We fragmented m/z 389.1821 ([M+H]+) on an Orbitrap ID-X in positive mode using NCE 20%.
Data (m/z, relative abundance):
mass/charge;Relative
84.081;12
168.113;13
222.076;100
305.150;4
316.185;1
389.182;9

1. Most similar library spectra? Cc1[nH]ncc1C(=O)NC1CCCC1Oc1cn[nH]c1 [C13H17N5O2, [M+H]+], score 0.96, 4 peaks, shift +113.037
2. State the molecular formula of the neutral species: C19H24N4O5
3. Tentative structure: Cc1noc(C2CCCCN2C(=O)CCN2C(=O)C3C4CCC(O4)C3C2=O)n1
